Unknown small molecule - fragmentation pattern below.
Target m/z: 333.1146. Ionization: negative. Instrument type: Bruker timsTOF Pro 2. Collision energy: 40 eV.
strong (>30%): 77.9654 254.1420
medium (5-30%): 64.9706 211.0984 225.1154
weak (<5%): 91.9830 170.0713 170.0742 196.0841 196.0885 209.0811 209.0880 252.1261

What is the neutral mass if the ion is [M-H]-? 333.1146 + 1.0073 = 334.1219 Da.
Only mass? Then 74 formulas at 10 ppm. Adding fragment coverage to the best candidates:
C11H19FN6O3S -1.4 ppm, 100%
C14H18N6O2S +2.0 ppm, 100%
C10H23FN2O7S +2.6 ppm, 99%
C8H20F2N6O4S -4.8 ppm, 99%
Equal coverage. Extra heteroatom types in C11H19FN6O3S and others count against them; C14H18N6O2S stands (+2.0 ppm, RDBE 9).
Key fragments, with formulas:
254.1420 C14H16N5-, loss of HNO2S
225.1154 C13H13N4-, loss of CH4N2O2S
196.0885 C12H10N3-, loss of C2H7N3O2S
77.9654 NO2S-, loss of C14H17N5
64.9706 HO2S-, loss of C14H16N6
Identification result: N-(2-{[2-(pyridin-3-yl)-5H,6H,7H-cyclopenta[d]pyrimidin-4-yl]amino}ethyl)aminosulfonamide (C14H18N6O2S) with SMILES n1c(-c2cccnc2)nc(NCCNS(N)(=O)=O)c2c1CCC2.
